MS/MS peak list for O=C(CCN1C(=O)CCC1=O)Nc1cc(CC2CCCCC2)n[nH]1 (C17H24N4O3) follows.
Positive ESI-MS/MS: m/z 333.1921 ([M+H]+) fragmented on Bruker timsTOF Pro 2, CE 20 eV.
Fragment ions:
# MZ|RelativeIntensity|label
333.1926|1.000|C17H25N4O3+
180.1501|0.762|C10H18N3+
154.0503|0.427|C7H8NO3+
315.1827|0.064|C17H23N4O2+
CCS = 188.9
